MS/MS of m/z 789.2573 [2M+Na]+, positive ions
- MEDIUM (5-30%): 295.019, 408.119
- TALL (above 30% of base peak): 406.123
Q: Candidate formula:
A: C17H25N3O3S2
Q: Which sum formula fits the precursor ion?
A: C34H50N6NaO6S4+
Q: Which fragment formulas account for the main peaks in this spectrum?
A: 406.123 C17H25N3NaO3S2+
Q: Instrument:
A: Bruker timsTOF Pro 2
Q: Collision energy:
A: 60 eV
Q: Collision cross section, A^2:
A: 276.4
